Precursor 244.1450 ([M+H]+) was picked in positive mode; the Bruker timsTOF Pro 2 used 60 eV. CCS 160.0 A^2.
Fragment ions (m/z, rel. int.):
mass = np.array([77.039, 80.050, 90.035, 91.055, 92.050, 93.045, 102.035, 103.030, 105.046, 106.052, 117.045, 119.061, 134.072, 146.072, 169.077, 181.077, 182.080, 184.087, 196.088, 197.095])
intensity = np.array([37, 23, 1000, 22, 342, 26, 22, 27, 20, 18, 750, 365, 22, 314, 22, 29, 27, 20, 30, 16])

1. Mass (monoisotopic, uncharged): 243.1372
2. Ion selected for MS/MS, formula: C14H18N3O+
3. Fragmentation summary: 146.072 C8H8N3+, 119.061 C7H7N2+, 117.045 C7H5N2+, 92.050 C6H6N+, 90.035 C6H4N+, 77.039 C6H5+
4. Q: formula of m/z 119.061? C7H7N2+
5. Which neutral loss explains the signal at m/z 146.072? C6H10O
6. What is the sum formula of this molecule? C14H17N3O
7. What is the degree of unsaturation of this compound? 8
8. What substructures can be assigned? aniline nitrogen, nitrile, pyridine, pyrrolidine
9. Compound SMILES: Cc1ccc(C#N)c(N2CCC3(CCOC3)C2)n1
